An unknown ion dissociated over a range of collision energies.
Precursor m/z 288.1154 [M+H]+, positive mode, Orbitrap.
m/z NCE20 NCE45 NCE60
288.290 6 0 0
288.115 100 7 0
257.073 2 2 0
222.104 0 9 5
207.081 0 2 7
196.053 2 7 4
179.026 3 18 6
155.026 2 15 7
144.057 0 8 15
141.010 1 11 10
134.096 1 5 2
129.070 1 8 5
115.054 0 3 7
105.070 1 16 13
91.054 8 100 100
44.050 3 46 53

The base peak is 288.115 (C17H19ClNO+) when the collision energy is low and 91.054 (C7H7+) when it is high.
Fragmentation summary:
179.026 C10H8ClO+; 155.026 C8H8ClO+; 141.010 C7H6ClO+; 105.070 C8H9+; 91.054 C7H7+; 44.050 C2H6N+
Give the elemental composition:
C17H18ClNO
Inferred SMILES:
CN1CCc2cc(Cl)c(O)cc2C(c2ccccc2)C1
State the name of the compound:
UNII-UGT5535REQ
